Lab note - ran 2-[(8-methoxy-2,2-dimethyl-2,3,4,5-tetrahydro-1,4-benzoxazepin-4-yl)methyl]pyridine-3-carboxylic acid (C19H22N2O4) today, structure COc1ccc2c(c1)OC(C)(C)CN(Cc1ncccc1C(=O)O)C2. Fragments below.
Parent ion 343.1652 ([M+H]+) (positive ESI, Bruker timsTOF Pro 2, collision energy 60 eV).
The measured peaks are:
LARGE (above 30% of base peak): [108.0452, 136.0409, 135.0560, 80.0505, 124.0404, 93.0584]
MEDIUM (5-30%): [92.0505, 147.0560, 137.0604, 133.0404, 144.0818, 120.0449]
